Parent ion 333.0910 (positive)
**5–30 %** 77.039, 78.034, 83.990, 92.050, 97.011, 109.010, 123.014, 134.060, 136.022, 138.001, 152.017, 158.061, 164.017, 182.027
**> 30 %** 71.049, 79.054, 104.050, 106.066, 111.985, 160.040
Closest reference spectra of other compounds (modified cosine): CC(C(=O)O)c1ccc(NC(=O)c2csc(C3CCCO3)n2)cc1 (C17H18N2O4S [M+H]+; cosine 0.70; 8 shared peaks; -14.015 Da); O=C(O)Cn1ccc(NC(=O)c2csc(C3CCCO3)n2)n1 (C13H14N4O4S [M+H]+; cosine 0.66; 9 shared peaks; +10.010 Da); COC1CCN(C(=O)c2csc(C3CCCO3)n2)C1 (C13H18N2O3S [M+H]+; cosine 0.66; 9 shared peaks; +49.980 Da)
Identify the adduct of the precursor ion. [M+H]+
Which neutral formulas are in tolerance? C15H14FN4O2P (-0.4 ppm), C16H16N2O4S (+1.9 ppm), C15H19Cl2FN2O (-6.4 ppm); 87 CHNOPSFCl formulas within 10 ppm
Formula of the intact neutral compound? C16H16N2O4S
Fragment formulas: 111.985 C4H2NOS+, 106.066 C7H8N+, 71.049 C4H7O+
List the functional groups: carboxylic acid; amide; benzene ring; thiazole
Best-matching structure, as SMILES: Cc1ccc(NC(=O)c2csc(C3CCCO3)n2)c(C(=O)O)c1
MS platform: Bruker timsTOF Pro 2
Which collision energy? 60 eV
CCS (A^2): 177.7
